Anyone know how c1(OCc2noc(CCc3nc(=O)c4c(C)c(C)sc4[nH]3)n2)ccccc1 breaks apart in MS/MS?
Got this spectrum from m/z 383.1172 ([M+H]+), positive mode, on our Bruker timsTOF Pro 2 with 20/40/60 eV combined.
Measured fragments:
SMALL (0-5%): 107.0498
MEDIUM (5-30%): 77.0392,126.0377,132.0454,149.0718,154.0329,166.0333,189.0496,193.0437,383.1172
LARGE (30-100%): 207.0594,235.0541
Collision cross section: 185.9
